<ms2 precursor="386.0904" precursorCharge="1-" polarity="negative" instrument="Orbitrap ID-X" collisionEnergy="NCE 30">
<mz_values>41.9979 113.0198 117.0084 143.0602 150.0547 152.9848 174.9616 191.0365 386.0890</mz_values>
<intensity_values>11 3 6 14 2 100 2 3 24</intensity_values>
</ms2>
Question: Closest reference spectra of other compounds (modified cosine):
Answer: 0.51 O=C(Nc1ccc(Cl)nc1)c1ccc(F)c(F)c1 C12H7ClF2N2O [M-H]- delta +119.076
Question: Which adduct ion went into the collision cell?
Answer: [M-H]-
Question: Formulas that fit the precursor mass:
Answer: C13H19ClN7O3P (+0.3 ppm), C19H18ClN3O4 (-2.3 ppm), C13H21F3N3O3PS (-4.3 ppm); 72 CHNOPSFCl formulas within 5 ppm
Question: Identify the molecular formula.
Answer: C19H18ClN3O4
Question: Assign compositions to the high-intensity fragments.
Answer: 152.9848 C6H2ClN2O-, 143.0602 C9H7N2-, 117.0084 C6HN2O-, 41.9979 CNO-
Question: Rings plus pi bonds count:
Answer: 12
Question: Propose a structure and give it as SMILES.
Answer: O=C1Nc2nc(Cl)ccc2C2(CCN(C(=O)OCc3ccccc3)CC2)O1
